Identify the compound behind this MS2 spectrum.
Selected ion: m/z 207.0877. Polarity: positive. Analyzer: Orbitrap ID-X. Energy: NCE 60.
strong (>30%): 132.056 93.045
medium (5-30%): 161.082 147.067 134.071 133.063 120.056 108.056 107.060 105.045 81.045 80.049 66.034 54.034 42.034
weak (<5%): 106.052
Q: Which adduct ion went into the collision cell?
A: [M+H]+
Q: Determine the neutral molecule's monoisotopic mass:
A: 206.0804
Q: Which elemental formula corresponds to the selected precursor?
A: C9H11N4O2+
Q: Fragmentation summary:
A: 161.082 C8H9N4+, 147.067 C7H7N4+, 132.056 C7H6N3+, 93.045 C5H5N2+, 81.045 C4H5N2+, 66.034 C4H4N+
Q: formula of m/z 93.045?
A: C5H5N2+
Q: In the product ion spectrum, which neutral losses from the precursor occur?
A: CH2O2 (formic acid (or H2O + CO)) to 161.082; C2H4O2 (acetic acid) to 147.067
Q: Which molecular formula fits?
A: C9H10N4O2
Q: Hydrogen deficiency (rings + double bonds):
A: 7
Q: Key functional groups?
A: carboxylic acid; pyrazole
Q: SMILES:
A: Cn1cc(-c2ccn(CC(=O)O)n2)cn1
